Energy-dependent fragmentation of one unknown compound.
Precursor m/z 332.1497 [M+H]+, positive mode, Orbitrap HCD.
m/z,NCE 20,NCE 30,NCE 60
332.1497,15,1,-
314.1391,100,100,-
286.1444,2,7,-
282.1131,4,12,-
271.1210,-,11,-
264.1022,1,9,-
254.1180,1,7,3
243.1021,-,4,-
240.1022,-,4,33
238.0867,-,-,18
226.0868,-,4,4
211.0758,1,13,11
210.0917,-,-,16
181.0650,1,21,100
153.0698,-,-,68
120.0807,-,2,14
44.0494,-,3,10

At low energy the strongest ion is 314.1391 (C18H20NO4+), but at high energy 181.0650 (C13H9O+) outgrows it.
1. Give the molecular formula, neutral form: C18H21NO5
2. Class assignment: Amaryllidaceae alkaloids / Tazettine-type amaryllidaceae alkaloids
3. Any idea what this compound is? Tazettine
4. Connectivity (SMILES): COC1C=CC23c4cc5c(cc4COC2(O)CN(C)C3C1)OCO5
5. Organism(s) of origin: Lycoris radiata, Hippeastrum puniceum and others
